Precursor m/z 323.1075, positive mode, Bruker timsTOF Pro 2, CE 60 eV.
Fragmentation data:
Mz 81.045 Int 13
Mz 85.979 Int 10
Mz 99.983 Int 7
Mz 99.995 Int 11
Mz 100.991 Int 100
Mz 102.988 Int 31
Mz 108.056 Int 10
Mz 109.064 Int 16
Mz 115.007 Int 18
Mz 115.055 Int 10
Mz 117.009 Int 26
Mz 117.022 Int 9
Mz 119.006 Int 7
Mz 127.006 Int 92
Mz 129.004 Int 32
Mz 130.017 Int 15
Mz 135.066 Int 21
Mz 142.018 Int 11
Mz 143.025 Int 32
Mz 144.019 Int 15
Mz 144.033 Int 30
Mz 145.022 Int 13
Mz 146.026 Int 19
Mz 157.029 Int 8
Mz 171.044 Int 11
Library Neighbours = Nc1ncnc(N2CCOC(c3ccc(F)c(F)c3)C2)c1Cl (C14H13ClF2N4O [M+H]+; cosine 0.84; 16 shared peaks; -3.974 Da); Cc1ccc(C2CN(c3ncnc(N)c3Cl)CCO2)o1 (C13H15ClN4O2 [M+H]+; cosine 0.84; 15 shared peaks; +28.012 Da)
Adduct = [M+H]+
Candidate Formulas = C20H15FO3 (-0.9 ppm), C15H16ClFN4O (+1.7 ppm), C10H16ClF5N4 (+5.8 ppm), C11H22F3O3PS (+7.1 ppm), C11H20FN4O2PS (-8.2 ppm); 68 CHNOPSFCl formulas within 10 ppm
Formula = C15H16ClFN4O
Precursor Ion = C15H17ClFN4O+
Smiles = Cc1cc(C2CN(c3ncnc(N)c3Cl)CCO2)ccc1F
